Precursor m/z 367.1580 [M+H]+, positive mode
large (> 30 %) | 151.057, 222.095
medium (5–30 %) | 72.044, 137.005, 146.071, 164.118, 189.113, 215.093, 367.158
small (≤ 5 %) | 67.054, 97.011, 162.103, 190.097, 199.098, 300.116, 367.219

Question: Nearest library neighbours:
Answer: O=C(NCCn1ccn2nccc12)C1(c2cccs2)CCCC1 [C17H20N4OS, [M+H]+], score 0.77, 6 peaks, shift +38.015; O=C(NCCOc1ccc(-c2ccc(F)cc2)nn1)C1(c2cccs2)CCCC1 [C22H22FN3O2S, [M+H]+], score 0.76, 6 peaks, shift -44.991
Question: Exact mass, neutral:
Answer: 366.1514
Question: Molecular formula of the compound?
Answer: C20H22N4OS
Question: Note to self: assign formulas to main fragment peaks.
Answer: 222.095 C12H16NOS+; 189.113 C10H13N4+; 151.057 C9H11S+
Question: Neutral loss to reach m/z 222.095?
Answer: C8H7N3
Question: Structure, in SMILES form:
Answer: O=C(NCCn1cc(-c2cccnc2)cn1)C1(c2cccs2)CCCC1
Question: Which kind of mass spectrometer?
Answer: Orbitrap ID-X
Question: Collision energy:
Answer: 30% (normalized)
